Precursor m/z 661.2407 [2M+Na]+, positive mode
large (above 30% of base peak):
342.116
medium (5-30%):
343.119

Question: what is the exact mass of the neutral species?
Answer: 319.1256
Question: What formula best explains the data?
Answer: C12H16F3N5O2
Question: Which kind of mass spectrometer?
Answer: Bruker timsTOF Pro 2
Question: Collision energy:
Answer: 40 eV
Question: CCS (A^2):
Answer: 235.1
